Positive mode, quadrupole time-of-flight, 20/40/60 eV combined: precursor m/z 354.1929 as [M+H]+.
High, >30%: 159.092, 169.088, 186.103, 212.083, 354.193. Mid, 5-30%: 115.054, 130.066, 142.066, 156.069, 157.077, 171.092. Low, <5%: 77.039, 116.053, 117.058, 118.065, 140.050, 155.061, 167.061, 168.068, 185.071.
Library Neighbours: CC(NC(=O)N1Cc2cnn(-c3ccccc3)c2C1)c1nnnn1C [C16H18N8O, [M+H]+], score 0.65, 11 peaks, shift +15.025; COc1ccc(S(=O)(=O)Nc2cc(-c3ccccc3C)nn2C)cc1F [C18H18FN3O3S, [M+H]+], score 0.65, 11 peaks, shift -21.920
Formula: C19H23N5O2
Precursor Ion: C19H24N5O2+
Smiles: CN1CCC(CNC(=O)N2Cc3cnn(-c4ccccc4)c3C2)CC1=O
Name: N-[(1-methyl-2-oxopiperidin-4-yl)methyl]-1-phenyl-1H,4H,5H,6H-pyrrolo[3,4-c]pyrazole-5-carboxamide
